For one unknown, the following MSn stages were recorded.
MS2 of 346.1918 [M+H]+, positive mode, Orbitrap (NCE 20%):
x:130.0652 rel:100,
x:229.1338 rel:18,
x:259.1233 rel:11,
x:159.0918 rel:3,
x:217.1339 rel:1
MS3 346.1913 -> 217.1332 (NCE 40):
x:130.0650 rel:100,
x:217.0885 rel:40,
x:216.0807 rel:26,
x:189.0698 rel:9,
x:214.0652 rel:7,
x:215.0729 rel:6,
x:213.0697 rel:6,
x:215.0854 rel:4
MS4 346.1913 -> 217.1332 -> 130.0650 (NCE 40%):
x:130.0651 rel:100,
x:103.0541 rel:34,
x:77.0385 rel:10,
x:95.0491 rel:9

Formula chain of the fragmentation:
C22H24N3O+ -(C9H7N)-> C13H17N2O+ -(C4H9NO)-> C9H8N+
Suggest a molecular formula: C22H23N3O
Inferred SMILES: N(Cc1cccc2[nH]ccc12)(Cc1cccc2[nH]ccc12)C(=O)CCC
Compound: N,N-bis(1H-indol-4-ylmethyl)butanamide
